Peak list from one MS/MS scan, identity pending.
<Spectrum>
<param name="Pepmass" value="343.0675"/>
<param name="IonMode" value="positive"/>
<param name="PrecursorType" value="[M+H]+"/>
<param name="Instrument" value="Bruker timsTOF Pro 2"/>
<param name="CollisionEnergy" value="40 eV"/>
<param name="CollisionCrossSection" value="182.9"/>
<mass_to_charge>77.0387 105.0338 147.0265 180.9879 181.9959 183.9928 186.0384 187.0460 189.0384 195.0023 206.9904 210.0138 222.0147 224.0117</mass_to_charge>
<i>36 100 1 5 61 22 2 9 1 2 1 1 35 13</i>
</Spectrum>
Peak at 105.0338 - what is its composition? C7H5O+. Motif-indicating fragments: 105.0338 = benzoyl, 77.0387 = phenyl. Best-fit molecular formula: C18H15ClN2OS. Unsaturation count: 12. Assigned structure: Cc1sc(CNC(=O)c2ccccc2)nc1-c1ccc(Cl)cc1.
